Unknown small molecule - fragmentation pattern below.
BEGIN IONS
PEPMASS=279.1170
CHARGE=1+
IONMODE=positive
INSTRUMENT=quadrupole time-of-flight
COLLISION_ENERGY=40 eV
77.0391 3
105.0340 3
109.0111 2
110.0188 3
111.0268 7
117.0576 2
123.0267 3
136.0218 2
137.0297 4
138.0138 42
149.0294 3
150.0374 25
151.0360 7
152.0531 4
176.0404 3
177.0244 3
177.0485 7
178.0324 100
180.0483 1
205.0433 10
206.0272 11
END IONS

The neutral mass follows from [M+H]+ as 279.1170 - 1.0073 = 278.1097 Da.
Mass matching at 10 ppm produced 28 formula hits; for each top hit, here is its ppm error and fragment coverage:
C14H18N2O2S +3.0 ppm, 97%
C9H19ClN6S +6.0 ppm, 79%
C7H15FN8OS +8.5 ppm, 92%
C14H18N2O2S (+3.0 ppm, RDBE 7) gives the best fit to the product ions.
Candidate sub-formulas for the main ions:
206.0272 C10H8NO2S+, loss of C4H11N
205.0433 C10H9N2OS+, loss of C4H10O
178.0324 C9H8NOS+, loss of C5H11NO
177.0485 C9H9N2S+, loss of C5H10O2
150.0374 C8H8NS+, loss of C6H11NO2
Pretty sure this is CCC(C)NC(=O)Cc1nc(-c2ccco2)c(C)s1 - formula checks out as C14H18N2O2S.
